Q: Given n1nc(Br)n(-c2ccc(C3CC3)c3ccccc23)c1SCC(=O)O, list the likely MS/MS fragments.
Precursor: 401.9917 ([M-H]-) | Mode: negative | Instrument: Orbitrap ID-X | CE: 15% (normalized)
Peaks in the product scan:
78.9184(8) "Br-";176.8992(100);343.9851(2) "C15H11BrN3S-";358.0008(21) "C16H13BrN3S-"
